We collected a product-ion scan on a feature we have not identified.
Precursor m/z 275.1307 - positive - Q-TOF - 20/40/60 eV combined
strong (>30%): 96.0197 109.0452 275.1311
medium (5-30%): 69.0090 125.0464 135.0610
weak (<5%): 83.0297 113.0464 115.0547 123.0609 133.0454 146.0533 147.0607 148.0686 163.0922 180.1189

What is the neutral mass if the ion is [M+H]+? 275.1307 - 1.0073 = 274.1234 Da.
Mass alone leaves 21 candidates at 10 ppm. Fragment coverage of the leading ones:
C6H17ClF2N8 +0.5 ppm, 84%
C14H15FN4O +1.6 ppm, 100%
C11H16F2N4O2 -2.6 ppm, 95%
C12H20FN2O2P -4.4 ppm, 49%
C9H18N6O2S +8.1 ppm, 51%
Record: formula C14H15FN4O; mass accuracy +1.6 ppm; RDBE 9; chosen by fragment support.
Working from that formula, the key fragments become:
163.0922 C11H12F+, loss of C3H4N4O
135.0610 C9H8F+, loss of C5H8N4O
125.0464 C4H5N4O+, loss of C10H11F
109.0452 C7H6F+, loss of C7H10N4O; fluorobenzyl
96.0197 C3H2N3O+, loss of C11H14FN
Assigned: 3-{3-[(4-fluorophenyl)methyl]pyrrolidine-1-carbonyl}-1H-1,2,4-triazole / C14H15FN4O / O=C(c1nc[nH]n1)N1CCC(Cc2ccc(F)cc2)C1
